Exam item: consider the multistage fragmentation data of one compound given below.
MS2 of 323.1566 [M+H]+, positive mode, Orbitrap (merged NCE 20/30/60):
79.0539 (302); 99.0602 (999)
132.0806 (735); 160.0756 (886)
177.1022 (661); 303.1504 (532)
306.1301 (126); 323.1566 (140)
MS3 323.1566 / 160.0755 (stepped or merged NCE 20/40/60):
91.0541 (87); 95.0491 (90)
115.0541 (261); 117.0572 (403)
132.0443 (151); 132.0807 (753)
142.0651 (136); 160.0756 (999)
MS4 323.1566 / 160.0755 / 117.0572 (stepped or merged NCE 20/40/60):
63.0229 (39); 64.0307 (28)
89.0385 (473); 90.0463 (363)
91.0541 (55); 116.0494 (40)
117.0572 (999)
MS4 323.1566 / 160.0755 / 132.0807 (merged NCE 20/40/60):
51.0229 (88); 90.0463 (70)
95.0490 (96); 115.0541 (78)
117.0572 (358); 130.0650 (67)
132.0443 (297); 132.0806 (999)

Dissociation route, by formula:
C17H21F2N2O2+, minus C7H11F2NO gives C10H10NO+, minus C2H3O gives C8H7N+
C17H21F2N2O2+, minus C7H11F2NO gives C10H10NO+, minus CO gives C9H10N+
1. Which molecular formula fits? C17H20F2N2O2
2. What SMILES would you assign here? c1cccc2c1N(C(=O)C1CCCC(F)(F)C1)CC(C(N)=O)C2
